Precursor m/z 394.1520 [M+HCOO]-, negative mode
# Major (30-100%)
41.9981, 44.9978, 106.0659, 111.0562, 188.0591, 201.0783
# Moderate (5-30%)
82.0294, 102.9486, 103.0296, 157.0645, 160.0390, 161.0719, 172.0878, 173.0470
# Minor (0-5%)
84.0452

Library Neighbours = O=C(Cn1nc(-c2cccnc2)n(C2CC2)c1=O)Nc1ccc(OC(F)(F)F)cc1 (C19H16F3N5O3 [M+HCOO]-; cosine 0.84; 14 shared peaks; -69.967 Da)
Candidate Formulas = C19H19N5O2 (-0.2 ppm), C14H20ClN9 (+2.2 ppm), C14H19F4N5O (+3.5 ppm); 27 CHNOPSFCl formulas within 5 ppm
Formula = C19H19N5O2
Fragments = 201.0783 C10H9N4O-, 173.0470 C8H5N4O-, 160.0390 C7H4N4O-, 106.0659 C7H8N-, 41.9981 CNO-
Diagnostic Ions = 41.9981 = cyanate
Groups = amide; benzene ring; pyridine
Smiles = Cc1ccccc1NC(=O)Cn1nc(-c2cccnc2)n(C2CC2)c1=O
Instrument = Orbitrap ID-X
Collision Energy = 60% (normalized)
